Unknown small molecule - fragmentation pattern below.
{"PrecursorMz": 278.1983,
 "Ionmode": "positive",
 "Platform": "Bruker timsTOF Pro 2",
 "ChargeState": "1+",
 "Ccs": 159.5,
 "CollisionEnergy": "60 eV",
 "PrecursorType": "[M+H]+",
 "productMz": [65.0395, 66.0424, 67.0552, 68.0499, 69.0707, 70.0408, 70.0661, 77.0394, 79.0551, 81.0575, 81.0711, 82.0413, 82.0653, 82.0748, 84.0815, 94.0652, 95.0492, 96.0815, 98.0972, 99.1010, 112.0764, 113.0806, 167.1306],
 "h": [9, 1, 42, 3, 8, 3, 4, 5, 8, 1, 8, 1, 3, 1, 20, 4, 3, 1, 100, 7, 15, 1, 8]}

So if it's [M+H]+, the molecule itself is 278.1983 - 1.0073 = 277.1910 Da.
Got 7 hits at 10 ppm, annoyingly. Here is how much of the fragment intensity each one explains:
C11H24FN5O2 -1.4 ppm, 93%
C14H23N5O +2.8 ppm, 96%
C12H28N3O2P -3.2 ppm, 85%
C13H27NO5 +7.6 ppm, 53%
C11H27N5OS -9.4 ppm, 85%
Record: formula C14H23N5O; mass accuracy +2.8 ppm; RDBE 6; chosen by fragment support.
MS2 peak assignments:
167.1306 C8H15N4+, loss of C6H9NO
112.0764 C6H10NO+, loss of C8H14N4
98.0972 C6H12N+, loss of C8H12N4O
84.0815 C5H10N+, loss of C9H14N4O; tetrahydropyridinium (piperidine type)
81.0711 C6H9+, loss of C8H15N5O
79.0551 C6H7+, loss of C8H17N5O
69.0707 C5H9+, loss of C9H15N5O
67.0552 C5H7+, loss of C9H17N5O
65.0395 C5H5+, loss of C9H19N5O
For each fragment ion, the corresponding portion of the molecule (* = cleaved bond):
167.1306 *N1CCCC(Cn2cncn2)C1
112.0764 *C(=O)C1CCC(N)C1
98.0972 *CC1CCCN(*)C1
84.0815 *C1CCC(N)C1
We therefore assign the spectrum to NC1CCC(C(=O)N2CCCC(Cn3cncn3)C2)C1, a compound of formula C14H23N5O.
